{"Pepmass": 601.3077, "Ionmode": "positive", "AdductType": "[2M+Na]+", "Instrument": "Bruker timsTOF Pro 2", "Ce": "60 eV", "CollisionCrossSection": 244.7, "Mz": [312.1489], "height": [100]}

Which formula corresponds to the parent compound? C16H20FN3O. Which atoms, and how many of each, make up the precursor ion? C32H40F2N6NaO2+.
